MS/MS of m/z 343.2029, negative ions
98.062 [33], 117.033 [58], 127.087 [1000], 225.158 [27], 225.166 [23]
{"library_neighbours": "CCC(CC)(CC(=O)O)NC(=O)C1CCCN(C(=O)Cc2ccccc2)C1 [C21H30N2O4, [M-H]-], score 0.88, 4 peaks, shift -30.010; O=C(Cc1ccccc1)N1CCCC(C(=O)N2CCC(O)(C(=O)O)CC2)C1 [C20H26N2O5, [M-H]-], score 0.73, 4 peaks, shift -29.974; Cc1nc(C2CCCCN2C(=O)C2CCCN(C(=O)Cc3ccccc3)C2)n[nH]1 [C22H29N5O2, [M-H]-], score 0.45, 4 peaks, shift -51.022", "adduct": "[M-H]-", "neutral_mass": "344.2100", "formula": "C20H28N2O3", "rdbe": "8", "smiles": "O=C(NCC1CCCC1O)C1CCCN(C(=O)Cc2ccccc2)C1", "name": "N-[(2-hydroxycyclopentyl)methyl]-1-(2-phenylacetyl)piperidine-3-carboxamide", "instrument": "Bruker timsTOF Pro 2", "collision_energy": "60 eV", "ccs": "187.2"}
